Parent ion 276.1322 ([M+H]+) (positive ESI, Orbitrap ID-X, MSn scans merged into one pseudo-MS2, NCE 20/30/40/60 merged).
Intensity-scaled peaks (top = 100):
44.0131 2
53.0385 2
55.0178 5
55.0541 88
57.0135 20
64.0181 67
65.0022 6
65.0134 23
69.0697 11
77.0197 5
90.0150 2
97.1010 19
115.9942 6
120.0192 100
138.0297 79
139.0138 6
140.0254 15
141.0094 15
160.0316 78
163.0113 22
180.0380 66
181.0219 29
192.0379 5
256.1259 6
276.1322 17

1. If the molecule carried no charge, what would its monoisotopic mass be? 275.1245
2. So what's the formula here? C12H16F3N3O
3. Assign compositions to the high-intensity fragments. 181.0219 C8H3F2N2O+; 69.0697 C5H9+; 65.0134 C3HN2+; 65.0022 C4HO+; 64.0181 C4H2N+; 55.0541 C4H7+; 55.0178 C3H3O+
4. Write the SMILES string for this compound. CC(C)C1CC(NC(=O)c2[nH]ncc2C(F)(F)F)C1
